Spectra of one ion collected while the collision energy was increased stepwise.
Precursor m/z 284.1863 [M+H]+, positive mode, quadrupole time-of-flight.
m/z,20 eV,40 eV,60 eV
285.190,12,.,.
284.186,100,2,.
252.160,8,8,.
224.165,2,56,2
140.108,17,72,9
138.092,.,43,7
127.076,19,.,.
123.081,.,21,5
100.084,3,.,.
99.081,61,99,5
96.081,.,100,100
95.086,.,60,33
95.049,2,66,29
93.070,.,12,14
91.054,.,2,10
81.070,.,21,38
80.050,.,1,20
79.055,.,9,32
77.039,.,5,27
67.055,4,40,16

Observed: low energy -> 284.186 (C15H26NO4+) base peak; high energy -> 96.081 (C6H10N+) base peak.
1. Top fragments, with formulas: 224.165 C13H22NO2+, 140.108 C8H14NO+, 138.092 C8H12NO+, 127.076 C7H11O2+, 123.081 C8H11O+, 99.081 C6H11O+, 96.081 C6H10N+, 95.086 C7H11+
2. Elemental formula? C15H25NO4
3. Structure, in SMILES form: COCC1(C(=O)N2CCCC(CCC(=O)O)C2)CCC1
4. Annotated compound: 3-{1-[1-(methoxymethyl)cyclobutanecarbonyl]piperidin-3-yl}propanoic acid
